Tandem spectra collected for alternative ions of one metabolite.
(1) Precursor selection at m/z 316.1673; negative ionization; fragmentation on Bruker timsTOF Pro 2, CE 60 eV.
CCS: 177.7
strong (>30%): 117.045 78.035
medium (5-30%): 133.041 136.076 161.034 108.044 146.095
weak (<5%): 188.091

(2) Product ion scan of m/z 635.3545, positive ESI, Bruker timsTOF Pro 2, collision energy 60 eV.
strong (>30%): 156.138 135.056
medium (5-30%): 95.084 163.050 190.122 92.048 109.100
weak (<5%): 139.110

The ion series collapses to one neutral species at 317.1746 from 316.1673 as [M-H]-; 317.1736 from 635.3545 as [2M+H]+.
- Give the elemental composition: C17H23N3O3
- Fragment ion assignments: from the [M-H]- precursor, 161.034 C8H5N2O2-; 136.076 C8H10NO-; 133.041 C7H5N2O-; 117.045 C7H5N2-; 78.035 C5H4N-
- Inferred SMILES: O=C(NCC(=O)N1CCCC1C1CCOCC1)c1cccnc1
